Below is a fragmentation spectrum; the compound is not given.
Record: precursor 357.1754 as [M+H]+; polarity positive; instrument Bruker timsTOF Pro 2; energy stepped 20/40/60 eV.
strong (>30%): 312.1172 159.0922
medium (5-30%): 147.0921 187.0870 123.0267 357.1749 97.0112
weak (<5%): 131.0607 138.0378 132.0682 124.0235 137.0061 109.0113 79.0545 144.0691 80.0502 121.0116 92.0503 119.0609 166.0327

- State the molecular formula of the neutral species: C19H24N4OS
- Structural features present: amide; tertiary amine; benzene ring; thiophene; imidazole
- Propose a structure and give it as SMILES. CCc1nc2ccccc2n1CC(=O)NCC(c1cccs1)N(C)C
